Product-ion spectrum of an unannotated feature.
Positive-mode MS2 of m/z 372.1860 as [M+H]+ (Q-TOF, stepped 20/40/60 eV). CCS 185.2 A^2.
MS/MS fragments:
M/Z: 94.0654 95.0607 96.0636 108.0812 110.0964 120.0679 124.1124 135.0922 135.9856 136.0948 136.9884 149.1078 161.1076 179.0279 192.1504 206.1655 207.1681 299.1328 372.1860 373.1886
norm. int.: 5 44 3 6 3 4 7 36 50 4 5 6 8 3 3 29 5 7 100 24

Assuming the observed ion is [M+H]+, M is 372.1860 - 1.0073 = 371.1787 Da.
My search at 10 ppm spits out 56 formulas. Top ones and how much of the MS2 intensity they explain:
C16H26FN5O2S -1.1 ppm, 84%
C19H25N5OS +2.0 ppm, 84%
C17H30N3O2PS -2.5 ppm, 84%
C15H25N5O6 -4.7 ppm, 84%
Peak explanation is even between C19H25N5OS and C15H25N5O6. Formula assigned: C19H25N5OS (+2.0 ppm, RDBE 10).
MS2 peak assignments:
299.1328 C16H19N4S+, loss of C3H7NO
206.1655 C12H20N3+, loss of C7H6N2OS
161.1076 C10H13N2+, loss of C9H13N3OS
149.1078 C9H13N2+, loss of C10H13N3OS
135.9856 C6H2NOS+, loss of C13H24N4
135.0922 C8H11N2+, loss of C11H15N3OS
124.1124 C8H14N+, loss of C11H12N4OS
108.0812 C7H10N+, loss of C12H16N4OS
95.0607 C5H7N2+, loss of C14H19N3OS
Fragment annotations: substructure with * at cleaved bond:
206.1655 *CC1CCCN(CC)C1c1cnn(C)c1
135.9856 *C(=O)c1sccc1C#N
124.1124 *CC1CCCN(CC)C1*
108.0812 *C1CCCN(CC)C1*
Answer: C19H25N5OS, CCN1CCCC(CN(C)C(=O)c2sccc2C#N)C1c1cnn(C)c1
